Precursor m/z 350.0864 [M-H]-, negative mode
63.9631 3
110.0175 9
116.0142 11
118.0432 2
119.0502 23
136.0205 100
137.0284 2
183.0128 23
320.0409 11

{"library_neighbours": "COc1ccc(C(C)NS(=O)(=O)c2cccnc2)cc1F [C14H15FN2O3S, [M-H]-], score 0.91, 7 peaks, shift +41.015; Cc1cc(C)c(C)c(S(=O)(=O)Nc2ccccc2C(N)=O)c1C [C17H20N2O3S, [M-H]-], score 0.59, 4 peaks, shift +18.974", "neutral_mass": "351.0941", "formula": "C17H18FNO4S", "fragments": "320.0409 C15H11FNO4S-; 119.0502 C8H7O-; 110.0175 C6H3FO-; 63.9631 O2S-", "smiles": "COc1ccc(C(C)NS(=O)(=O)c2ccc3c(c2)CCO3)cc1F", "instrument": "Bruker timsTOF Pro 2", "collision_energy": "60 eV", "ccs": "178.0"}
